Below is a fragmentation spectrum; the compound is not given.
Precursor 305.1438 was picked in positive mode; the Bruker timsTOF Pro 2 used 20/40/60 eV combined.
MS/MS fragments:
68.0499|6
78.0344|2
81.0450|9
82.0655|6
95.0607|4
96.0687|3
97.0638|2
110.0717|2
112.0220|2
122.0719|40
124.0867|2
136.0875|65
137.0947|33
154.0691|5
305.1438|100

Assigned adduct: [M+H]+. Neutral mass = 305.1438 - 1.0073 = 304.1365 Da.
Searched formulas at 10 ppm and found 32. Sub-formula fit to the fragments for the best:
C15H20N4OS +2.4 ppm, 100%
C12H18F2N4O3 +6.0 ppm, 100%
C8H17FN10S +7.5 ppm, 100%
Candidates C15H20N4OS and C12H18F2N4O3 share identical fragment coverage; final call C15H20N4OS (+2.4 ppm, RDBE 8).
So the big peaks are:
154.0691 C8H12NS+, loss of C7H9N3O
136.0875 C7H10N3+, loss of C8H11NOS
122.0719 C6H8N3+, loss of C9H13NOS
81.0450 C4H5N2+, loss of C11H16N2OS
Bond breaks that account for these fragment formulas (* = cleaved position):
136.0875 *Cc1nnc(C2CC2)n1C
122.0719 *c1nnc(C2CC2)n1C
Result: 3-[(5-cyclopropyl-4-methyl-4H-1,2,4-triazol-3-yl)methyl]-6-methyl-2,3,4,5,6,7-hexahydro-1,3-benzothiazol-2-one | C15H20N4OS | CC1CCc2c(sc(=O)n2Cc2nnc(C3CC3)n2C)C1
